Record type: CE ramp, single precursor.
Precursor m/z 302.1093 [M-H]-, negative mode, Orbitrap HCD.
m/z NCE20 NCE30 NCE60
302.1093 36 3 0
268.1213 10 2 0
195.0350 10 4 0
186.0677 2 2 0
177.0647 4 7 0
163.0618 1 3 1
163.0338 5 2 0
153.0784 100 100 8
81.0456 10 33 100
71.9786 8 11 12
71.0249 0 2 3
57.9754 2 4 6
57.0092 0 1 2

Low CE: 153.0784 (C6H9N4O-) most intense. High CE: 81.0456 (C4H5N2-) most intense.
1. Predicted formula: C14H17N5OS
2. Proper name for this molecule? N-benzyl-2-[(3-methyl-1H-pyrazol-1-yl)acetyl]hydrazinecarbothioamide
3. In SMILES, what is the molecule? Cc1ccn(CC(=O)NNC(=S)NCc2ccccc2)n1
